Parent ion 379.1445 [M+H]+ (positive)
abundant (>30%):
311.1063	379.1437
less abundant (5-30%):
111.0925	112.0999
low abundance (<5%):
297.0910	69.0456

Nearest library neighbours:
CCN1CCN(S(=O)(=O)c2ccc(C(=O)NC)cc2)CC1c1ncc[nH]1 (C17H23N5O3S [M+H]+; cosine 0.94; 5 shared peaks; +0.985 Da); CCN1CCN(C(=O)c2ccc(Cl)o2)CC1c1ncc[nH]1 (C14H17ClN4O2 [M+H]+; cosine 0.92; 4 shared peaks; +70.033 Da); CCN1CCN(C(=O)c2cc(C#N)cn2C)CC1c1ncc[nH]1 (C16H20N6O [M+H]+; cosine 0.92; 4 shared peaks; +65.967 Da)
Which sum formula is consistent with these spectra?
C17H22N4O4S
Determine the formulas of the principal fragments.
311.1063 C14H19N2O4S+; 112.0999 C6H12N2+; 111.0925 C6H11N2+
Structure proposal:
CCN1CCN(S(=O)(=O)c2cccc3c2OCCO3)CC1c1ncc[nH]1
What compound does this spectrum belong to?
4-(2,3-dihydro-1,4-benzodioxine-5-sulfonyl)-1-ethyl-2-(1H-imidazol-2-yl)piperazine
Instrument:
Bruker timsTOF Pro 2
Energy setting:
20 eV
Collision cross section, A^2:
183.4
